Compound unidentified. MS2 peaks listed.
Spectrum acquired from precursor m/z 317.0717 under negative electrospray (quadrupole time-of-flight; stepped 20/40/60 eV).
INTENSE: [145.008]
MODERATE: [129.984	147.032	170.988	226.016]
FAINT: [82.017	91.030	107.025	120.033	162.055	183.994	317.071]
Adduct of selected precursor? [M-H]-
Exact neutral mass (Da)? 318.0787
What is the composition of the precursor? C14H13N4O3S-
Peak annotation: 226.016 C7H6N4O3S-, 147.032 C6H3N4O-, 145.008 C4H5N2O2S-, 129.984 C3H2N2O2S-, 82.017 C3H2N2O-
Neutral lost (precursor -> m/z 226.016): C7H7
Write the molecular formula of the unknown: C14H14N4O3S
What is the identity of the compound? 3-benzyl-5-[(2-methanesulfonyl-1H-imidazol-1-yl)methyl]-1,2,4-oxadiazole
2D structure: CS(=O)(=O)c1nccn1Cc1nc(Cc2ccccc2)no1
